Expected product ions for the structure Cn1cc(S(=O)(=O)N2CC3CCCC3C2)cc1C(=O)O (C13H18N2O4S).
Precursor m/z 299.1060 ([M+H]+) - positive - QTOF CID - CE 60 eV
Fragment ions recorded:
m/z  intensité  attribution
140.0346  100
110.0972  12  C7H12N+
78.0349  8  C5H4N+
80.0503  8  C5H6N+
124.0401  6  C6H6NO2+
81.0704  4  C6H9+
79.0423  4  C5H5N+
108.0091  4  C5H2NO2+
79.0546  3  C6H7+
93.0708  3  C7H9+
